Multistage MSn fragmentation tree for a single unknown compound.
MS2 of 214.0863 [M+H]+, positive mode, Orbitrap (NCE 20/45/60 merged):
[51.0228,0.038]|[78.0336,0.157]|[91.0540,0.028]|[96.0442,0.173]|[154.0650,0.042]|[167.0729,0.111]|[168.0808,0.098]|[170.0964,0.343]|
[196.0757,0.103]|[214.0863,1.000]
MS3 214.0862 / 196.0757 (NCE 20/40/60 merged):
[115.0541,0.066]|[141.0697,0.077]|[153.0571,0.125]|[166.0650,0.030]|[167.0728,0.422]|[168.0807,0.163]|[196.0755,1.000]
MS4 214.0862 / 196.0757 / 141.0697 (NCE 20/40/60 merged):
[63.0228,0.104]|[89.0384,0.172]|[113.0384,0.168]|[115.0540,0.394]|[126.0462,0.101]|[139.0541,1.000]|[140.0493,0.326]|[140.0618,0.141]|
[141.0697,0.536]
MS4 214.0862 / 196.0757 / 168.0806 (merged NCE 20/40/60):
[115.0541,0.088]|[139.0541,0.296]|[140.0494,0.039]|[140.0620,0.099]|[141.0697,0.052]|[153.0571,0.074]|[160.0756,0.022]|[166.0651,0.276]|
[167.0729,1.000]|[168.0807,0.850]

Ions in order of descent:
C13H12NO2+, minus H2O gives C13H10NO+, minus C2HNO gives C11H9+
C13H12NO2+, minus H2O gives C13H10NO+, minus CO gives C12H10N+
- Formula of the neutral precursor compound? C13H11NO2
- Structure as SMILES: Cc1c(C(=O)O)cccc1-c1ccccn1
